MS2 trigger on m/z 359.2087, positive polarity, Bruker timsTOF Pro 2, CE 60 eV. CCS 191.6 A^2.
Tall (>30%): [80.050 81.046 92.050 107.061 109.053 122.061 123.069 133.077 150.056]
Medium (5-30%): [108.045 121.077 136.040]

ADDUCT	[M+H]+
NEUTRAL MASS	358.2005
PRECURSOR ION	C19H27N4O3+
FRAGMENTS	133.077 C8H9N2+; 122.061 C7H8NO+; 92.050 C6H6N+
FORMULA	C19H26N4O3
RDBE	9
GROUPS	amide; alcohol; methoxy; pyridine; pyrrolidine; pyrazole
SMILES	COc1cc(C(=O)N2CC(CO)C(c3cnn(C(C)C)c3)C2)cc(C)n1
